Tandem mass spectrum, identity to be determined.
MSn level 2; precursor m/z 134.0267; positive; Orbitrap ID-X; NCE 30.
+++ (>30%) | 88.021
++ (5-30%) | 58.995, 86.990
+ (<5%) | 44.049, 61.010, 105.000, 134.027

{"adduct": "[M+H]+", "neutral_losses": "CH2O2 (formic acid (or H2O + CO)) to 88.021; C2H5NO2 (glycine) to 58.995", "formula": "C4H7NO2S", "smiles": "C(=O)(O)C1CSCN1", "name": "Timonacic"}
